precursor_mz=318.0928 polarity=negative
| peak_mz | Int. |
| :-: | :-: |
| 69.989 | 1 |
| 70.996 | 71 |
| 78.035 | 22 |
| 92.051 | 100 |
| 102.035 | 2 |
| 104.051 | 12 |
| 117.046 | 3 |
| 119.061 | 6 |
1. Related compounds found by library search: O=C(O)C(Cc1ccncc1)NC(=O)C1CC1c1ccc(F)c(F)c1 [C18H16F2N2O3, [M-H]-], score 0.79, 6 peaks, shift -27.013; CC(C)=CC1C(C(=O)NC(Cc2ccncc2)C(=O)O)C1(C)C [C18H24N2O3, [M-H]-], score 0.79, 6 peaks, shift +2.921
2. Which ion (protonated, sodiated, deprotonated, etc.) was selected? [M-H]-
3. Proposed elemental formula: C15H17N3O3S
4. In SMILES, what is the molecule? CCc1nc(C)c(C(=O)NC(Cc2ccncc2)C(=O)O)s1
5. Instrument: Bruker timsTOF Pro 2
6. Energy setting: 60 eV
